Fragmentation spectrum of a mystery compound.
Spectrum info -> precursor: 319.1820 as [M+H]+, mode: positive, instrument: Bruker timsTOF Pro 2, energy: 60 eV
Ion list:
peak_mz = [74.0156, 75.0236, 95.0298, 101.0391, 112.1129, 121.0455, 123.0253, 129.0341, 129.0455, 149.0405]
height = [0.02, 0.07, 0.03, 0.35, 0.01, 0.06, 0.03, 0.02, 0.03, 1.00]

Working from [M+H]+: M = 319.1820 - 1.0073 = 318.1747 Da.
The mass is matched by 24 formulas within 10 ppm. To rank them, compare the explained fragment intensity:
C18H23FN2O2 +1.2 ppm, 100%
C18H26N2OS -5.8 ppm, 95%
C21H22N2O +4.7 ppm, 93%
C11H23FN8S -1.0 ppm, 77%
Checked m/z 121.0455 again - fits C8H6F+ under C18H23FN2O2, nothing fits under C18H26N2OS.
C18H23FN2O2 (+1.2 ppm, RDBE 8) gives the best fit to the product ions.
Annotated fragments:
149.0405 C9H6FO+, loss of C9H18N2O
121.0455 C8H6F+, loss of C10H18N2O2
101.0391 C8H5+, loss of C10H19FN2O2
Compound: 1-(3-ethyl-4-{[(5-fluoro-1-benzofuran-2-yl)methyl]amino}piperidin-1-yl)ethan-1-one. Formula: C18H23FN2O2. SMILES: CCC1CN(C(C)=O)CCC1NCc1cc2cc(F)ccc2o1.
